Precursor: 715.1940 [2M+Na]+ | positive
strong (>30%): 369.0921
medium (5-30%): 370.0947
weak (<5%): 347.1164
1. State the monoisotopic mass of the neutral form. 346.1021
2. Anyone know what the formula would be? C14H22N2O4S2
3. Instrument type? Bruker timsTOF Pro 2
4. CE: 20 eV
5. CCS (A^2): 242.3
